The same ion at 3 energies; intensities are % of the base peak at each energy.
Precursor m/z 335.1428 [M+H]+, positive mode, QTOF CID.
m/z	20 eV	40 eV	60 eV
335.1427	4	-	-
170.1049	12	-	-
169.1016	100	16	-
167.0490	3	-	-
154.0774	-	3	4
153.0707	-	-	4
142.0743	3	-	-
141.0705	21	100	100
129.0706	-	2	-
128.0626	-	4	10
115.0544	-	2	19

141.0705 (C11H9+) becomes the base peak at high energy, while 169.1016 (C13H13+) holds that role at low energy.
Interpreted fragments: 169.1016 C13H13+; 141.0705 C11H9+. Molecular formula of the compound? C17H22N2O3S. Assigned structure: CC(Cc1ccc2ccccc2c1)NC(=O)CS(=O)(=O)N(C)C.
